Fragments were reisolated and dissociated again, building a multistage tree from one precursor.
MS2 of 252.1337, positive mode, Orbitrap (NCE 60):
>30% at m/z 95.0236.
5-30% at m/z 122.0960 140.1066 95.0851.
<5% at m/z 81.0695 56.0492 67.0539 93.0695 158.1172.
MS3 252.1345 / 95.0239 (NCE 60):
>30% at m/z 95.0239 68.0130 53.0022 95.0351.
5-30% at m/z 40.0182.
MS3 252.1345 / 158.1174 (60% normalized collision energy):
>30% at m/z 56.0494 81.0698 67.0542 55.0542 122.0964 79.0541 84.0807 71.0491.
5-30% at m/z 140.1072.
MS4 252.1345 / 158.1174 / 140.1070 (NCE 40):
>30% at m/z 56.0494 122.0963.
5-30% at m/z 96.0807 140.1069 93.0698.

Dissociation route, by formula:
C12H18N3O3+, minus C8H15NO2 gives C4H3N2O+
C12H18N3O3+, minus C4H2N2O gives C8H16NO2+, minus H2O gives C8H14NO+
adduct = [M+H]+
formula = C12H17N3O3
smiles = O=C(O)CCC1CCN(C(=O)c2cn[nH]c2)CC1
